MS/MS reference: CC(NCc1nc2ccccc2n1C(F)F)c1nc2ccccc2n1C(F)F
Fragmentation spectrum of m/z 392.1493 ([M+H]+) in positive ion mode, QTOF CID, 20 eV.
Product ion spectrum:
(224.100,100) <C11H12F2N3+> / (204.094,12) <C11H11FN3+> / (169.058,10) <C8H7F2N2+> / (392.150,8) <C19H18F4N5+> / (181.058,5) <C9H7F2N2+> / (352.138,4) <C19H16F2N5+> / (195.074,3) <C10H9F2N2+>
CCS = 182.6
